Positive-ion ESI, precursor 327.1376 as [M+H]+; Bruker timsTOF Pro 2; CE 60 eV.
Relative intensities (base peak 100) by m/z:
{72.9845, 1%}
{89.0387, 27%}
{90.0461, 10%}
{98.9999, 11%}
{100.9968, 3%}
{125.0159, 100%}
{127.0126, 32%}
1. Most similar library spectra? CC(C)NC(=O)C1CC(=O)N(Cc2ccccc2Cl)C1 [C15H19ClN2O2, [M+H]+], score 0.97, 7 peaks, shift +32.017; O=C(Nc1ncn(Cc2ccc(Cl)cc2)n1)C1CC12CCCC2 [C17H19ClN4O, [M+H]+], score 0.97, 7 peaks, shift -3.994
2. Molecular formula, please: C18H19ClN4
3. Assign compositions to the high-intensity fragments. 125.0159 C7H6Cl+, 90.0461 C7H6+, 89.0387 C7H5+
4. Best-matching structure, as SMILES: N#Cc1ccc(NC2CCN(Cc3ccc(Cl)cc3)CC2)nc1
